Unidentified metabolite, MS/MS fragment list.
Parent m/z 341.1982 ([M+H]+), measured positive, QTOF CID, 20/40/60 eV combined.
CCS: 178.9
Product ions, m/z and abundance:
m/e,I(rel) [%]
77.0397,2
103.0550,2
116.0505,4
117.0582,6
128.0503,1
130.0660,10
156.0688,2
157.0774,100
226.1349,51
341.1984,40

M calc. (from [M+H]+): 341.1982 - 1.0073 = 340.1909 Da
Within 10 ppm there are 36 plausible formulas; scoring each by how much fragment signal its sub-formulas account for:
C10H26FN8O2P +2.6 ppm, 90%
C19H24N4O2 +2.9 ppm, 99%
C12H21FN10O +7.5 ppm, 99%
Parsimony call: C19H24N4O2 (+2.9 ppm, RDBE 10) beats C12H21FN10O, which covers the fragments equally but needs more heteroatom kinds.
Proposed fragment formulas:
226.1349 C14H16N3+, loss of C5H9NO2
157.0774 C10H9N2+, loss of C9H16N2O2
Pieces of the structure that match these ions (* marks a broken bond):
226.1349 *C1CCCN1Cc1ccn(-c2ccccc2)n1
157.0774 *Cc1ccn(-c2ccccc2)n1
Compound: O=C(C1CCCN1Cc1ccn(-c2ccccc2)n1)N1CCOCC1; Formula: C19H24N4O2
